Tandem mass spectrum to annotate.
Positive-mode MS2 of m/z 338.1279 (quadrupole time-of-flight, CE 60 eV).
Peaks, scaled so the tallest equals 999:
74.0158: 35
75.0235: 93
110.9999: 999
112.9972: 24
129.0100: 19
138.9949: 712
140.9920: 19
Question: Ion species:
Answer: [M+H]+
Question: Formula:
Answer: C16H20ClN3O3
Question: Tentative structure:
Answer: COCCN1C(=O)NC2CN(C(=O)c3ccc(Cl)cc3)CCC21
Question: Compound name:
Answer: (3aR,7aS)-5-(4-chlorobenzoyl)-1-(2-methoxyethyl)-octahydro-1H-imidazo[4,5-c]pyridin-2-one
